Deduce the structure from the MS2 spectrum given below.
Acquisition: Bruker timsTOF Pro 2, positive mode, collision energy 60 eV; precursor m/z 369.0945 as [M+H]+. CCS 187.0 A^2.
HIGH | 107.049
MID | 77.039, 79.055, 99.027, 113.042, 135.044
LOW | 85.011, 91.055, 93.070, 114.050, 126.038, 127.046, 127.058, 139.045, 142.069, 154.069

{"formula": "C16H20N2O4S2", "smiles": "CC(C)(C)c1csc(CNS(=O)(=O)Cc2ccc(C(=O)O)cc2)n1"}
